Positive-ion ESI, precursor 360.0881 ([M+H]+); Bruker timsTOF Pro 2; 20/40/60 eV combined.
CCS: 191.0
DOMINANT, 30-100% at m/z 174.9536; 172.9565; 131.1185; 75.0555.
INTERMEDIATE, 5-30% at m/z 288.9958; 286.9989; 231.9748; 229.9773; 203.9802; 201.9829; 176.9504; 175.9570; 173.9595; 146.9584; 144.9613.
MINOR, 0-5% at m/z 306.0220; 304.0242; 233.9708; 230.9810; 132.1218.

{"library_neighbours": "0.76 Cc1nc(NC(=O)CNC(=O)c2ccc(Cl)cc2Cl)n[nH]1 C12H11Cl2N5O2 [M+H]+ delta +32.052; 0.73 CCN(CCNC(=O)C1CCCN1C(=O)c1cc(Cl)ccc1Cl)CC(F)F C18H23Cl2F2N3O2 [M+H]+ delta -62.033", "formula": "C15H19Cl2N3O3", "fragments": "172.9565 C7H3Cl2O+, 131.1185 C6H15N2O+, 75.0555 C2H7N2O+", "groups": "amide, benzene ring, aryl chloride", "smiles": "CC(C)(C)NC(=O)CNC(=O)CNC(=O)c1ccc(Cl)c(Cl)c1"}
